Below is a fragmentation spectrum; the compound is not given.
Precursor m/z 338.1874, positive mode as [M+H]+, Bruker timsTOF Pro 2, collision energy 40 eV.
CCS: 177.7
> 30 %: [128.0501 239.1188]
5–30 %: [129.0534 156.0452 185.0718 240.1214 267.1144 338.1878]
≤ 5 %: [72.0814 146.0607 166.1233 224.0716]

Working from [M+H]+: M = 338.1874 - 1.0073 = 337.1801 Da.
How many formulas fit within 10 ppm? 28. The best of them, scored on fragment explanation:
C17H24FN3O3 -0.1 ppm, 53%
C13H23N9S +1.2 ppm, 56%
C18H28NO3P -1.7 ppm, 53%
C20H23N3O2 +3.3 ppm, 93%
C13H20FN9O +7.8 ppm, 86%
With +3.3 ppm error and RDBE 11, C20H23N3O2 fits the fragments better than the alternatives.
How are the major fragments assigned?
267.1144 C16H15N2O2+, loss of pyrrolidine (C4H9N)
239.1188 C15H15N2O+, loss of C5H9NO
224.0716 C14H10NO2+, loss of C6H14N2
185.0718 C11H9N2O+, loss of C9H15NO
156.0452 C10H6NO+, loss of C10H18N2O
128.0501 C9H6N+, loss of C11H18N2O2
Bond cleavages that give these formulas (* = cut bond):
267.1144 *C(=O)C1CCN(C(=O)c2nccc3ccccc23)CC1
239.1188 *C1CCN(C(=O)c2nccc3ccccc23)CC1
156.0452 *C(=O)c1nccc2ccccc12
128.0501 *c1nccc2ccccc12
Answer: C20H23N3O2, O=C(c1nccc2ccccc12)N1CCC(C(=O)N2CCCC2)CC1
